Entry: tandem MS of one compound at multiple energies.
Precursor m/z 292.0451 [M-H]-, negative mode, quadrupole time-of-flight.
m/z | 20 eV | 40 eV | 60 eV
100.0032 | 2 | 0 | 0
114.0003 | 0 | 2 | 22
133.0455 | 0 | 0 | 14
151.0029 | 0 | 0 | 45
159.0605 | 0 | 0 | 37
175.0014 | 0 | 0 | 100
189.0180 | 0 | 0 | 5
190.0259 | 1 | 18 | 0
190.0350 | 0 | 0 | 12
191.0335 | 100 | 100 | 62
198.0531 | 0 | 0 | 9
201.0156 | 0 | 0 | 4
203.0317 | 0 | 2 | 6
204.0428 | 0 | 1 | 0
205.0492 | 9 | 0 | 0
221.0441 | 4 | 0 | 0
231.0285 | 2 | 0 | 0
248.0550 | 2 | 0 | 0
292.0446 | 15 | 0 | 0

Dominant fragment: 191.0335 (C11H8FS-) at low energy, 175.0014 (C10H4FS-) at high energy.
1. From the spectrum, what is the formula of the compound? C14H12FNO3S
2. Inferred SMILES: Cc1cc(C(=O)NCC(=O)O)sc1-c1ccc(F)cc1
